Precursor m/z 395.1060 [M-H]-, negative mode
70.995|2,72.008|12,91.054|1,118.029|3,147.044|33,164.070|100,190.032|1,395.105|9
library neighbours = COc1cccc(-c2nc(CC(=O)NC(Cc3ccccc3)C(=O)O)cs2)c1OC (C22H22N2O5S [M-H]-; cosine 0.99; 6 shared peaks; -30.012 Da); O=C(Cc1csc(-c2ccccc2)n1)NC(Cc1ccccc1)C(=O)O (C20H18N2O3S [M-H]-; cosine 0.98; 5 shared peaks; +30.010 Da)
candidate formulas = C12H19F2N6O5P (+2.6 ppm), C21H20N2O4S (-2.8 ppm), C11H24ClF3N6S2 (-3.0 ppm), C13H22ClFN6O3S (-3.5 ppm); 96 CHNOPSFCl formulas within 5 ppm
formula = C21H20N2O4S
fragments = 164.070 C9H10NO2-, 147.044 C9H7O2-, 72.008 C2H2NO2-
smiles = c1cccc(CC(NC(=O)Cc2csc(-c3ccccc3OC)n2)C(=O)O)c1
instrument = Orbitrap ID-X
collision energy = NCE 20/30/60 merged
